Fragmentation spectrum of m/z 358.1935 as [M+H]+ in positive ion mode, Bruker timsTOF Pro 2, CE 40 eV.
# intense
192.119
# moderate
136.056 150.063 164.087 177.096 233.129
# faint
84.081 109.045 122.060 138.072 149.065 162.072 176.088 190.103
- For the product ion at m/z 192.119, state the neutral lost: C8H10N2O2
- Which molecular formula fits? C20H24FN3O2
- Unsaturation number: 10
- Structure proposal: Cc1cc(F)ccc1N1CCCC(NC(=O)c2noc3c2CCCC3)C1
